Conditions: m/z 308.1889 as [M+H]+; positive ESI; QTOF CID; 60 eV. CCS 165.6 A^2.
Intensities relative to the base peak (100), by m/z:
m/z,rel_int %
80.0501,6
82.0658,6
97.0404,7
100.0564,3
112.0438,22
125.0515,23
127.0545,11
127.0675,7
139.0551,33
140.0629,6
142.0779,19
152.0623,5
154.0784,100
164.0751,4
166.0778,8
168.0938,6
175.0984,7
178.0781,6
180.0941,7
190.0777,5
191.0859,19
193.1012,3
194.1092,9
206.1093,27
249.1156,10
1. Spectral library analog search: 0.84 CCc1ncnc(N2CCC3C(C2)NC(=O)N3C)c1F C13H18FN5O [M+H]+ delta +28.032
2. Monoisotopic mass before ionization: 307.1808
3. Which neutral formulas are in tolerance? C14H29NO4S (-0.3 ppm), C15H22FN5O (+2.6 ppm), C15H25N5S (-4.7 ppm), C18H21N5 (+6.3 ppm), C12H26FN5OS (-8.4 ppm); 14 CHNOPSFCl formulas within 10 ppm
4. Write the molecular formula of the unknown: C15H22FN5O
5. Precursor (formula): C15H23FN5O+
6. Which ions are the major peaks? 206.1093 C11H13FN3+; 154.0784 C7H9FN3+; 142.0779 C6H9FN3+; 125.0515 C6H6FN2+; 112.0438 C5H5FN2+
7. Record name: (3aR,7aS)-5-(6-ethyl-5-fluoropyrimidin-4-yl)-1-(propan-2-yl)-octahydro-1H-imidazo[4,5-c]pyridin-2-one
8. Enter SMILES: CCc1ncnc(N2CCC3C(C2)NC(=O)N3C(C)C)c1F
